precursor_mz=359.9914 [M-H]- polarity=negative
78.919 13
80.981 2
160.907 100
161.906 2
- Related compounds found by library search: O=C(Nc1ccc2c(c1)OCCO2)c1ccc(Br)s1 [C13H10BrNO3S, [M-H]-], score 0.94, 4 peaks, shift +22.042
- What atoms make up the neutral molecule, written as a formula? C13H16BrNO4S
- Precursor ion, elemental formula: C13H15BrNO4S-
- Major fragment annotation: 160.907 C4H2BrS-, 78.919 Br-
- Which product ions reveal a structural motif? 78.919 = bromide
- Structure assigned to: 3-[1-(5-bromothiophen-2-yl)-N-(oxan-4-yl)formamido]propanoic acid
- Structure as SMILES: O=C(O)CCN(C(=O)c1ccc(Br)s1)C1CCOCC1
- MS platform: Bruker timsTOF Pro 2
- Collision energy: 40 eV
- CCS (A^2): 178.2
